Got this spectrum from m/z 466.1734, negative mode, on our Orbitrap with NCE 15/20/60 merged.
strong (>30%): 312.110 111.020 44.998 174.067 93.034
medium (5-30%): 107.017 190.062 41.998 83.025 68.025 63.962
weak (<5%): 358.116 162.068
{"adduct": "[M+HCOO]-", "formula": "C22H23N5O4", "smiles": "c1ccccc1OCc1cn(C2CN(C(=O)CNC(=O)OCc3ccccc3)C2)nn1"}
